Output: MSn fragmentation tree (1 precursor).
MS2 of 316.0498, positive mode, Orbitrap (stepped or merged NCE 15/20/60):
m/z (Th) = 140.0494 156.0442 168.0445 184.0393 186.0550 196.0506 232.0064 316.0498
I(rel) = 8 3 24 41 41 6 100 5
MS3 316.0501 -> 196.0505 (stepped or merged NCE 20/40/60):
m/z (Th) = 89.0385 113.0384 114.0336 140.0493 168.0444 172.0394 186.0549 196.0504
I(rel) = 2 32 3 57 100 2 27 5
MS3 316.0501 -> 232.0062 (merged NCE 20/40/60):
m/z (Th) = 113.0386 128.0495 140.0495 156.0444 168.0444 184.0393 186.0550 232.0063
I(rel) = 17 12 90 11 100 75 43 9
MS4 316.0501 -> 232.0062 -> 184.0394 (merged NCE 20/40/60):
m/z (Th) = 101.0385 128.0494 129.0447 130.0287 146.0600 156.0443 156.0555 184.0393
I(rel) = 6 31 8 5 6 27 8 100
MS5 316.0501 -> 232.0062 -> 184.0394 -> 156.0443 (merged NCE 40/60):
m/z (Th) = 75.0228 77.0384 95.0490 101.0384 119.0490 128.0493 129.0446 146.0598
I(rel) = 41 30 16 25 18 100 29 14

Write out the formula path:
C13H10N5O3S+ -(C2H4N4)-> C11H6NO3S+ -(OS)-> C11H6NO2+ -(CO)-> C10H6NO+
Ion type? [M+H]+
Which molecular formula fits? C13H9N5O3S
Annotation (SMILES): O=C1Nc2ccc(S(=O)(=O)Nc3ncn[nH]3)c3cccc1c23
